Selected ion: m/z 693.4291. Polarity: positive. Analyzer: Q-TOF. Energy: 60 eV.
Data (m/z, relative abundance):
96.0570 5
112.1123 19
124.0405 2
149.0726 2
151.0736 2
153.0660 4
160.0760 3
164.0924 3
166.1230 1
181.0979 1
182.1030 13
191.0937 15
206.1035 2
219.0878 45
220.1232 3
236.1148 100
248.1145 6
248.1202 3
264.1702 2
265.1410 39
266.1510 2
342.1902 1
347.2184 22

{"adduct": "[2M+H]+", "formula": "C17H26N6O2", "precursor_ion": "C34H53N12O4+", "groups": "amide; tertiary amine", "smiles": "Cc1nnc2n1CC(C(N)=O)N(C(=O)C1CN(C3CCCCC3)C1)C2"}
